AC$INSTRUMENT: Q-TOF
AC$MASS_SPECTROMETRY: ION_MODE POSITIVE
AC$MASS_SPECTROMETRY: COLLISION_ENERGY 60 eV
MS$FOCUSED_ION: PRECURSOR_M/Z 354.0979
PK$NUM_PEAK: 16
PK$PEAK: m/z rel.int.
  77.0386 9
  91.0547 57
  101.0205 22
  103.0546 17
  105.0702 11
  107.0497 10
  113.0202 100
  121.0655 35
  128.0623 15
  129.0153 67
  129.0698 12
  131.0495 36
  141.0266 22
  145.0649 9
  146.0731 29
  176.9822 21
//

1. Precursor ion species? [M+H]+
2. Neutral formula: C17H17F2NO3S
3. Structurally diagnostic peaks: 91.0547 = benzyl/tropylium; 77.0386 = phenyl
4. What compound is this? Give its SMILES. COc1ccccc1C1CCN(S(=O)(=O)c2c(F)cccc2F)C1
